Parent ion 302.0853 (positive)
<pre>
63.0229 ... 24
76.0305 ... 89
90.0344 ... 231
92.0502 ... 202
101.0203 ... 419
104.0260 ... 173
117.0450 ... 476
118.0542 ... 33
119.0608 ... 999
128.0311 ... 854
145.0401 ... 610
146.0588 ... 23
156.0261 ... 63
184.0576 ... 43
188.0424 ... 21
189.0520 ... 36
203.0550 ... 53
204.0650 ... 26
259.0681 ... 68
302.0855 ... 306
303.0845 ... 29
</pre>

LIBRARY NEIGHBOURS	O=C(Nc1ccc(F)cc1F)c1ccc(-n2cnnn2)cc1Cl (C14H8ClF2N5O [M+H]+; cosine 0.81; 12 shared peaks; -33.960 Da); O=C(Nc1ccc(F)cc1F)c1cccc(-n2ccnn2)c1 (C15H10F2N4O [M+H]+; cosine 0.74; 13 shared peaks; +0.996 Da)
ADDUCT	[M+H]+
CANDIDATE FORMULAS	C9H15N7OS2 (+0.2 ppm), C14H9F2N5O (+1.7 ppm), C16H15NO3S (+2.5 ppm), C12H14F2N3O2P (-3.8 ppm), C10H15ClF3N3O2 (-8.2 ppm); 45 CHNOPSFCl formulas within 10 ppm
FORMULA	C14H9F2N5O
FRAGMENTS	156.0261 C7H4F2NO+; 128.0311 C6H4F2N+; 90.0344 C6H4N+
SMILES	O=C(Nc1ccc(F)cc1F)c1ccc(-n2cnnn2)cc1
INSTRUMENT	Bruker timsTOF Pro 2
COLLISION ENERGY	20/40/60 eV combined
CCS	179.6
